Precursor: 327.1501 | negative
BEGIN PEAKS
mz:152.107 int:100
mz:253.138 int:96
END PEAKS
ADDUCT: [M+HCOO]-
NEUTRAL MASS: 282.1514
CANDIDATE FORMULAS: C14H28Cl2O (+0.6 ppm), C13H22N4OS (+1.6 ppm), C10H23FN4O2S (-2.4 ppm), C11H27N2O2PS (-4.2 ppm); 17 CHNOPSFCl formulas within 10 ppm
FORMULA: C13H22N4OS
PRECURSOR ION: C14H23N4O3S-
SMILES: CCCNC(=O)C1(NCc2csnn2)CCCCC1
INSTRUMENT: Bruker timsTOF Pro 2
COLLISION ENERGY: 20 eV
CCS: 176.4
